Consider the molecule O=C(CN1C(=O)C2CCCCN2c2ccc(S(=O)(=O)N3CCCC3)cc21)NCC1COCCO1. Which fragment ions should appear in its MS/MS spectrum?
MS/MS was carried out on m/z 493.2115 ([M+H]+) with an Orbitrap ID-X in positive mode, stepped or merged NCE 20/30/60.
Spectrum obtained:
187.123, 51
199.123, 9
201.102, 17
214.110, 10
229.097, 23
243.113, 22
292.112, 11
307.075, 8
320.143, 100
374.171, 11
376.133, 64
493.211, 8
